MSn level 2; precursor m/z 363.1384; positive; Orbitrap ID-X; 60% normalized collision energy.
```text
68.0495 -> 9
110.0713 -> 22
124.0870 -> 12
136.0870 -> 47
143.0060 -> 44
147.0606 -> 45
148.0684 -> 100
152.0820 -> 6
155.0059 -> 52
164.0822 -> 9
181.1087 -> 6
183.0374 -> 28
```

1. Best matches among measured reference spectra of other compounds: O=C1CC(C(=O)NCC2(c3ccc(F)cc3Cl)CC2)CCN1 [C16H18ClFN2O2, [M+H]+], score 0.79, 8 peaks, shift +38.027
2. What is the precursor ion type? [M+H]+
3. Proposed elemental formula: C18H20ClFN4O
4. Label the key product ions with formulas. 155.0059 C8H5ClF+; 148.0684 C10H9F+; 136.0870 C7H10N3+
5. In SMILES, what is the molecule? Cc1nnc2n1CC(C(=O)NCC1(c3ccc(F)cc3Cl)CC1)CC2
